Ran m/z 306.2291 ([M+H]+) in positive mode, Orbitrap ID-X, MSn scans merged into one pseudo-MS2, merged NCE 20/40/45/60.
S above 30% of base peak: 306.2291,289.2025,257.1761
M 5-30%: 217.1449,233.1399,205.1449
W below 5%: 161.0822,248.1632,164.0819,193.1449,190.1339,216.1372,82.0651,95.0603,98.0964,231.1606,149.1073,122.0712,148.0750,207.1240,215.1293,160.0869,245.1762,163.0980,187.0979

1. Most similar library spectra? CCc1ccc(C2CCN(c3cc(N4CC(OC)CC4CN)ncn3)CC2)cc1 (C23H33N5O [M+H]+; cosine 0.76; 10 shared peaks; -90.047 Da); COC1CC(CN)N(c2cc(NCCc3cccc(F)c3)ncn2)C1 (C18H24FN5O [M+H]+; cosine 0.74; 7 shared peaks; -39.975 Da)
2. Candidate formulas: C16H27N5O (+0.9 ppm), C16H35NS2 (+2.4 ppm), C13H28FN5O2 (-2.9 ppm), C14H32N3O2P (-4.6 ppm)
3. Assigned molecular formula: C16H27N5O
4. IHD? 6
5. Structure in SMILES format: COC1CC(CN)N(c2cc(N3CCC(C)CC3)ncn2)C1
